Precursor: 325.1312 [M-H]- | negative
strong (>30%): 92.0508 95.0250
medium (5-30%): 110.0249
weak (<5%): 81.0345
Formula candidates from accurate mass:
C9H20ClFN8O2 (+0.9 ppm), C17H18N4O3 (+1.8 ppm), C14H24F2O4S (+6.6 ppm); 44 CHNOPSFCl formulas within 10 ppm
Predicted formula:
C17H18N4O3
Fragmentation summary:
95.0250 C4H3N2O-, 92.0508 C6H6N-
For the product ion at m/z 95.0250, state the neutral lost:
C13H14N2O2
Write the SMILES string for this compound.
O=C(Nc1ccccc1)C1CCCN(C(=O)c2ccc(=O)[nH]n2)C1
Instrument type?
Bruker timsTOF Pro 2
Which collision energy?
60 eV
Collision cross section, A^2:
176.4
